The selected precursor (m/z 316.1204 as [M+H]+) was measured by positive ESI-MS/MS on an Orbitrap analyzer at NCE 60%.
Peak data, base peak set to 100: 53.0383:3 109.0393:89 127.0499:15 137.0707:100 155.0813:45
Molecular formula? C15H14FN5O2
Connectivity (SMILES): CCn1nc(C(=O)Nc2nnc(-c3ccc(F)cc3)o2)cc1C
